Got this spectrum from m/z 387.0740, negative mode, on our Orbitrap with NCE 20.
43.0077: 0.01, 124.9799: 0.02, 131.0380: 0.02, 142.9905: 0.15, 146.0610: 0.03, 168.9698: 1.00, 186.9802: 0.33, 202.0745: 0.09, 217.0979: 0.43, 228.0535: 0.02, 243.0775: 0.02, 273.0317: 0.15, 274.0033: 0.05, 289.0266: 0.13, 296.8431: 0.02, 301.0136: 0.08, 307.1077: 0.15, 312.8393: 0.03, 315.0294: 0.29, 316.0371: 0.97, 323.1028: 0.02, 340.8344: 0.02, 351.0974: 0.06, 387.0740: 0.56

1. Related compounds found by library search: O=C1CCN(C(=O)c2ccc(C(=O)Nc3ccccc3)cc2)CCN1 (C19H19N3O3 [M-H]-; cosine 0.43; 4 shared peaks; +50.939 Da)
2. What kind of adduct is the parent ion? [M-H]-
3. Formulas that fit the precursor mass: C14H18Cl2N6O3 (-1.2 ppm), C11H18ClF5N2O5 (-3.0 ppm), C19H17ClN2O5 (-3.4 ppm); 99 CHNOPSFCl formulas within 5 ppm
4. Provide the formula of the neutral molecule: C19H17ClN2O5
5. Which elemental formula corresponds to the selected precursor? C19H16ClN2O5-
6. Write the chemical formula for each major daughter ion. 351.0974 C19H15N2O5-, 316.0371 C16H11ClNO4-, 307.1077 C18H15N2O3-, 217.0979 C12H13N2O2-, 202.0745 C11H10N2O2-, 146.0610 C9H8NO-, 142.9905 C6H4ClO2-
7. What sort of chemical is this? Phenols / Benzenediols
8. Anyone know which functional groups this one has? amide, phenol, methoxy, benzene ring, aryl chloride
9. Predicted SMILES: N(CC)C(=O)c1noc(-c2cc(Cl)c(O)cc2O)c1-c1ccc(OC)cc1
